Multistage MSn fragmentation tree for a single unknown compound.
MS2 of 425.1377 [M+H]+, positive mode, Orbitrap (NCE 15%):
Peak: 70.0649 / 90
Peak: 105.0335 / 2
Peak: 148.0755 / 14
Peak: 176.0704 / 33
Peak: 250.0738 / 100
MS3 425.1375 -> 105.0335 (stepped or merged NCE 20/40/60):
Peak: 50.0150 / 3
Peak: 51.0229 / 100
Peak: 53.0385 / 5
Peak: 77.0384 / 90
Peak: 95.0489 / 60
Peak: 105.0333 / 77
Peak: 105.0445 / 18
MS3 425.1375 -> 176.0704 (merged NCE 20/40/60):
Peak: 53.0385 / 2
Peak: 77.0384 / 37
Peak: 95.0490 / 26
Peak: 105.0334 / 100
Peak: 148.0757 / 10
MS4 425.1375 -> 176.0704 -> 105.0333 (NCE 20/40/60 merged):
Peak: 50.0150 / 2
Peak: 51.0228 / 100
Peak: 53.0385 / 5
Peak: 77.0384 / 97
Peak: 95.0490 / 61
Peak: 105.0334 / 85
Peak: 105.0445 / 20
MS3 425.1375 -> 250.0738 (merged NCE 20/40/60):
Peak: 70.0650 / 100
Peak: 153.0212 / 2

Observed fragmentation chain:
C22H22ClN4O3+ -(C15H17ClN4O2)-> C7H5O+
C22H22ClN4O3+ -(C12H12ClN3O)-> C10H10NO2+ -(C3H5NO)-> C7H5O+
C22H22ClN4O3+ -(C10H9NO2)-> C12H13ClN3O+
Identify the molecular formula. C22H21ClN4O3. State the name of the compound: N-(1-{2-[3-(3-CHLOROPHENYL)-1,2,4-OXADIAZOL-5-YL]PYRROLIDIN-1-YL}-1-OXOPROPAN-2-YL)BENZAMIDE. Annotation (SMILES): CC(NC(=O)c1ccccc1)C(=O)N1CCCC1c1nc(-c2cccc(Cl)c2)no1.
